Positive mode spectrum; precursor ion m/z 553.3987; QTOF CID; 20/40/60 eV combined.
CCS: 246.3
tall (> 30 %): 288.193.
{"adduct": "[2M+Na]+", "formula": "C16H27NO2", "fragments": "288.193 C16H27NNaO2+"}
